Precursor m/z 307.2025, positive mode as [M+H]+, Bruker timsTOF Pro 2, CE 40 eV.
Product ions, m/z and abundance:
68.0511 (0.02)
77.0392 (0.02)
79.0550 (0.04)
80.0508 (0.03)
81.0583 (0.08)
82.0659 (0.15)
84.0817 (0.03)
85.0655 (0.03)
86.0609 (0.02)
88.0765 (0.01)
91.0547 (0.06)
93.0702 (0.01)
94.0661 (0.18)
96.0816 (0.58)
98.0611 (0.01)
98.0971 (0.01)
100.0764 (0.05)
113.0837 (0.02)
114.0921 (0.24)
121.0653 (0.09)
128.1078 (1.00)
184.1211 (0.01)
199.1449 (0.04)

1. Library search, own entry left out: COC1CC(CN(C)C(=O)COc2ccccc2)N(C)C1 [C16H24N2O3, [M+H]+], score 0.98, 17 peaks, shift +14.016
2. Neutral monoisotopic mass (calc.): 306.1943
3. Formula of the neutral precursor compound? C17H26N2O3
4. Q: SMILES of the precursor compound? COC1CC(CN(C)C(=O)COc2cccc(C)c2)N(C)C1
